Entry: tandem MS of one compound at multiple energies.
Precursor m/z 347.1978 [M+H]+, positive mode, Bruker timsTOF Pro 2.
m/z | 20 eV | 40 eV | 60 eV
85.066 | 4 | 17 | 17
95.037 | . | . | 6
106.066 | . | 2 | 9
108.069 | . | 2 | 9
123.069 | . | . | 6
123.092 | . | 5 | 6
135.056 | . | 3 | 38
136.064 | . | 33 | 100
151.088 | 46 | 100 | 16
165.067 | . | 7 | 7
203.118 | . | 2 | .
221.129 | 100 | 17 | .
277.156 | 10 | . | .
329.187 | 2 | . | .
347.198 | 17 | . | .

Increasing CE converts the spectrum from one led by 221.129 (C12H17N2O2+) to one led by 136.064 (C7H8N2O+).
Fragments: 221.129 C12H17N2O2+; 151.088 C8H11N2O+; 136.064 C7H8N2O+; 135.056 C7H7N2O+; 85.066 C5H9O+
Formula: C19H26N2O4
Smiles: CN1C(=O)C(C)(C)COc2ccc(NC(=O)CC3CCCCO3)cc21
